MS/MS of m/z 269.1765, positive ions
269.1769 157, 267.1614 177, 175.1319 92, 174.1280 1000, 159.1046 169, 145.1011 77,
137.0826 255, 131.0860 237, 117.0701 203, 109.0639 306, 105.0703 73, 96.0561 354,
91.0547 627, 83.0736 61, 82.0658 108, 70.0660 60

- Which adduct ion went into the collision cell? [M+H]+
- Formulas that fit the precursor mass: C16H20N4 (+1.6 ppm), C15H25ClN2 (-5.2 ppm), C11H26FN2O2P (-8.8 ppm); 11 CHNOPSFCl formulas within 10 ppm
- Which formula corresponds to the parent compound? C16H20N4
- Interpreted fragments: 174.1280 C12H16N+; 96.0561 C4H6N3+; 91.0547 C7H7+
- Structurally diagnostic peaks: 91.0547 = benzyl/tropylium
- Structural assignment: Nc1ccnc(CN2CCCC(c3ccccc3)C2)n1
- Which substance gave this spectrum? 2-[(3-phenylpiperidin-1-yl)methyl]pyrimidin-4-amine
- Instrument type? Bruker timsTOF Pro 2
- Collision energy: 40 eV
- Collision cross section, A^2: 166.8
